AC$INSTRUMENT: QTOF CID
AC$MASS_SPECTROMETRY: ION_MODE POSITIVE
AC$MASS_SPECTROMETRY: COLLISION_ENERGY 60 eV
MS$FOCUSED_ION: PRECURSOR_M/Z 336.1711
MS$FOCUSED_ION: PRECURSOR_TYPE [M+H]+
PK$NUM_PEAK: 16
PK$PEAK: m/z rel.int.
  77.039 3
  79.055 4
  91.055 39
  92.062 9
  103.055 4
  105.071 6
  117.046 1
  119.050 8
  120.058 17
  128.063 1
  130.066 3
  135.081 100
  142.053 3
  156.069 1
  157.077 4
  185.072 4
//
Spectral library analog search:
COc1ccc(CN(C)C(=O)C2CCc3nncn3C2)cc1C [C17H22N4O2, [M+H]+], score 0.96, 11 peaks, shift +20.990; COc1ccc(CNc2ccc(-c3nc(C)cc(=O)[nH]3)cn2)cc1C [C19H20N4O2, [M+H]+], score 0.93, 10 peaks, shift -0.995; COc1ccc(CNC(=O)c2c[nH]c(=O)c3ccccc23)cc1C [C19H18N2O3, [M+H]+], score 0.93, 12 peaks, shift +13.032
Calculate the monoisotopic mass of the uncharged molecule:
335.1634
Which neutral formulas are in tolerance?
C14H26ClF4NO (-0.2 ppm), C20H21N3O2 (+1.3 ppm), C15H22ClN7 (+3.9 ppm), C12H26ClN7S (-6.2 ppm); 37 CHNOPSFCl formulas within 10 ppm
Identify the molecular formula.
C20H21N3O2
Major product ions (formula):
135.081 C9H11O+, 92.062 C7H8+, 91.055 C7H7+
Can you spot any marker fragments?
91.055 = benzyl/tropylium, 77.039 = phenyl
Elucidated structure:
COc1ccc(CNC(=O)c2ccc(-n3cc(C)cn3)cc2)cc1C
